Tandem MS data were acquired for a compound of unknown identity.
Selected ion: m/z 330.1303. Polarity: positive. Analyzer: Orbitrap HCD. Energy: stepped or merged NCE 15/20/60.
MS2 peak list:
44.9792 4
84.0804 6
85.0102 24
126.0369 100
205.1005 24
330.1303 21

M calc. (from [M+H]+): 330.1303 - 1.0073 = 329.1230 Da
A 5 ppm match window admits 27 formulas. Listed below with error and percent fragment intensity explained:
C14H23N3O2S2 -0.4 ppm, 100%
C12H17F2N7S -1.2 ppm, 100%
C22H19NS -2.4 ppm, 100%
Product-ion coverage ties C14H23N3O2S2 with C22H19NS; formula assigned as C14H23N3O2S2 (-0.4 ppm, RDBE 5).
Key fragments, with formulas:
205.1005 C8H17N2O2S+, loss of C6H7NS
126.0369 C6H8NS+, loss of C8H16N2O2S
84.0804 C5H10N+, loss of C9H14N2O2S2; tetrahydropyridinium (piperidine type)
44.9792 CHS+, loss of C13H23N3O2S
Matched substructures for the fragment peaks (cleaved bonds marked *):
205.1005 *N1CCCC(NS(=O)(=O)C2CC2)C1
126.0369 *Cc1sc(C)nc1C
84.0804 *C1CCCN(*)C1
Correct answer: Cc1nc(C)c(CN2CCCC(NS(=O)(=O)C3CC3)C2)s1 with formula C14H23N3O2S2
